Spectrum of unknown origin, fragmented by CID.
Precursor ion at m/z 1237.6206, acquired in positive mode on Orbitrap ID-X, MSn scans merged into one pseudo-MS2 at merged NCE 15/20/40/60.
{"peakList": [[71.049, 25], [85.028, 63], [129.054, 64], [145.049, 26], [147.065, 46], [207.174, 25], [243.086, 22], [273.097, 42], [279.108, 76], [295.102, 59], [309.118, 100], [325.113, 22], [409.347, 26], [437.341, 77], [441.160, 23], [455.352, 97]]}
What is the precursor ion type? [M+H]+
Neutral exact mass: 1236.6139
Precursor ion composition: C59H97O27+
Can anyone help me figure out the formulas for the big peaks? 309.118 C12H21O9+; 295.102 C11H19O9+; 279.108 C11H19O8+; 273.097 C12H17O7+; 147.065 C6H11O4+; 145.049 C6H9O4+; 129.054 C6H9O3+; 85.028 C4H5O2+
Which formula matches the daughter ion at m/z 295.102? C11H19O9+
The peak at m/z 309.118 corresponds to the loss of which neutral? C47H76O18
Q: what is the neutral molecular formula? C59H96O27
Ring/double-bond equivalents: 12
Assigned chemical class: Lipids and lipid-like molecules / Prenol lipids
What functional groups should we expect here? ester, alcohol, glycoside
Proposed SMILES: CC1OC(OCC2OC(OCC3OC(OC(=O)C45CCC(C)(C)CC4C4=CCC6C7(C)CCC(OC8OCC(O)C(O)C8OC8OC(CO)C(O)C(O)C8O)C(C)(CO)C7CCC6(C)C4(C)CC5)C(O)C(O)C3O)C(O)C(O)C2O)C(O)C(O)C1O
Chemical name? Cauloside F
Occurrence, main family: Ranunculaceae
